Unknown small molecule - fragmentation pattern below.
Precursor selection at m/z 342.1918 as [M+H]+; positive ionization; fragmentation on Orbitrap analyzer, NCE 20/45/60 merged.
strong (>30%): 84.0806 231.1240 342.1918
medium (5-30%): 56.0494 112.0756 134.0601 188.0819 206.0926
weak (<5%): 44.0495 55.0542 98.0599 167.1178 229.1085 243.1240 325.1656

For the [M+H]+ case the neutral comes to 342.1918 - 1.0073 = 341.1845 Da.
Mass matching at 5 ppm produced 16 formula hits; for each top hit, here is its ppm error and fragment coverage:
C18H31NOS2 -0.5 ppm, 87%
C13H24ClN9 +0.6 ppm, 94%
C18H23N5O2 -1.9 ppm, 100%
C9H25FN9O2P -2.2 ppm, 96%
best_formula=C18H23N5O2 ppm_error=-1.9 rdbe=10
Assign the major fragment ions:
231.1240 C12H15N4O+, loss of C6H9NO
188.0819 C10H10N3O+, loss of C8H14N2O
112.0756 C6H10NO+, loss of C12H14N4O
84.0806 C5H10N+, loss of C13H14N4O2; tetrahydropyridinium (piperidine type)
56.0494 C3H6N+, loss of C15H18N4O2
Here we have 3-[3-(4-METHOXYPHENYL)-5H,6H,7H,8H-[1,2,4]TRIAZOLO[4,3-A]PYRAZINE-7-CARBONYL]PIPERIDINE, C18H23N5O2, whose SMILES is COc1ccc(-c2nnc3n2CCN(C(=O)C2CCCNC2)C3)cc1.
